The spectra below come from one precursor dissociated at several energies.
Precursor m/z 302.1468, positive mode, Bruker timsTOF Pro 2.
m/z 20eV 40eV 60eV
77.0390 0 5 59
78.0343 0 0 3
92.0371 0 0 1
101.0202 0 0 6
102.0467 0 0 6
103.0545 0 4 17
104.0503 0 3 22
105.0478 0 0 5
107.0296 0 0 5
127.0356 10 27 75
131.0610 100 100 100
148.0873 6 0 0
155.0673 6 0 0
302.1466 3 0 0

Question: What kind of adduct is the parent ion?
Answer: [M+H]+
Question: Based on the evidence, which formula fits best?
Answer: C17H17F2N3
Question: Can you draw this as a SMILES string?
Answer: CCC(NCc1ccc2cn[nH]c2c1)c1cc(F)ccc1F
